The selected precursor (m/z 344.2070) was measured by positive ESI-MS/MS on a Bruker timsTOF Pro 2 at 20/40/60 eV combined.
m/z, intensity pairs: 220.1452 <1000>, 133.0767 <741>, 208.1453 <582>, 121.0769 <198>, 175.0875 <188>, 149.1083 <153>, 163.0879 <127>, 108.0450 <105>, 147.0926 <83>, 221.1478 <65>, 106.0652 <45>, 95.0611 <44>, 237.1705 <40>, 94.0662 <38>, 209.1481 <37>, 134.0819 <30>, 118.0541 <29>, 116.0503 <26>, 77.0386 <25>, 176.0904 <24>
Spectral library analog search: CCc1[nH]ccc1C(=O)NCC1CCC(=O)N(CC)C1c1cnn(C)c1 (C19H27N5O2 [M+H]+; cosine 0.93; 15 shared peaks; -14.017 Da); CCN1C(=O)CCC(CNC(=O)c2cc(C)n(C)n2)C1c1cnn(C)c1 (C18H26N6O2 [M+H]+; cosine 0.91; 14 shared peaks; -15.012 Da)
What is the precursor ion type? [M+H]+
Formula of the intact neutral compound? C18H25N5O2
Precursor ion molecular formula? C18H26N5O2+
Proper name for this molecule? N-{[(2S,3R)-1-ethyl-2-(1-methyl-1H-pyrazol-4-yl)-6-oxopiperidin-3-yl]methyl}-3-methyl-1H-pyrrole-2-carboxamide
What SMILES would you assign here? C1(=O)CCC(CNC(=O)c2[nH]ccc2C)C(c2cnn(C)c2)N1CC
